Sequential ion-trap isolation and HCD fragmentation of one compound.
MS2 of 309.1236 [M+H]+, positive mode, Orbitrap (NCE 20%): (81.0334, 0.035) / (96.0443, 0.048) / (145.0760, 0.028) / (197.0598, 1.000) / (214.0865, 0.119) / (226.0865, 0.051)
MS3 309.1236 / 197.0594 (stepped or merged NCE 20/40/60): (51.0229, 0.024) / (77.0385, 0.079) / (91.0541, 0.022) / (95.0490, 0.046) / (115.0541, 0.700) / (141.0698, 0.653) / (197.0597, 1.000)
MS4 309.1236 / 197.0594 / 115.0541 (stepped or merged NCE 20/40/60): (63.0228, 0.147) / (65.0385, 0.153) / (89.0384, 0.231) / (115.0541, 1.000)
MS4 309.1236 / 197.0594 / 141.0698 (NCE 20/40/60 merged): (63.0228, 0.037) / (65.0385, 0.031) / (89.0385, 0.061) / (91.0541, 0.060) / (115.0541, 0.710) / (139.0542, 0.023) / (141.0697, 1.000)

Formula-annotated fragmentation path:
C18H17N2O3+, minus C5H8N2O gives C13H9O2+, minus C2O2 gives C11H9+
- Molecular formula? C18H16N2O3
- Connectivity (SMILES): Cc1oncc1CNC(=O)c1ccc(Oc2ccccc2)cc1
